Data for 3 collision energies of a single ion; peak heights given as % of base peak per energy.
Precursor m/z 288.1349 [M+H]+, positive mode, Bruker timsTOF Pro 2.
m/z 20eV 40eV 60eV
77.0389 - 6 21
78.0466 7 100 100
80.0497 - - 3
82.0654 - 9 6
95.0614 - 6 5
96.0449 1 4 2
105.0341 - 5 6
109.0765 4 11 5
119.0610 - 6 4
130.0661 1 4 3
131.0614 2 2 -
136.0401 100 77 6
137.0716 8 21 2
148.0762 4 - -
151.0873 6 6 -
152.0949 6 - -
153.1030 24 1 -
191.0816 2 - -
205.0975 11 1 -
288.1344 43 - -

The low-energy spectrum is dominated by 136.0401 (C7H6NO2+), the high-energy spectrum by 78.0466 (C6H6+).
Q: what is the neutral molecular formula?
C15H17N3O3
Tentative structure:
Cc1cc(CN(Cc2ccccc2[N+](=O)[O-])C2CC2)no1
